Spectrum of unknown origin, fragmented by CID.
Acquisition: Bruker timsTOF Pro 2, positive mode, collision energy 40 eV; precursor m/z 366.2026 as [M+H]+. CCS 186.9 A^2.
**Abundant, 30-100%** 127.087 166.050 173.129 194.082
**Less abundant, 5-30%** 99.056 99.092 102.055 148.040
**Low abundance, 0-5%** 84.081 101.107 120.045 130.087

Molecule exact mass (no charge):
365.1951
Precursor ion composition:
C18H28N3O5+
List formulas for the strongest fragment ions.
194.082 C10H12NO3+, 166.050 C8H8NO3+, 127.087 C6H11N2O+
Which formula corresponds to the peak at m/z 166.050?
C8H8NO3+
Seeing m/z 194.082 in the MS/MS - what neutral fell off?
C8H16N2O2
Best-fit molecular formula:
C18H27N3O5
Compute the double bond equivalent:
7
Notes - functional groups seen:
ester, amide, carbamate
What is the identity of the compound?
ethyl 4-[4-(ethoxycarbonyl)-3,5-dimethyl-1H-pyrrole-2-carbonyl]-1,4-diazepane-1-carboxylate
Structure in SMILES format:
CCOC(=O)c1c(C)[nH]c(C(=O)N2CCCN(C(=O)OCC)CC2)c1C
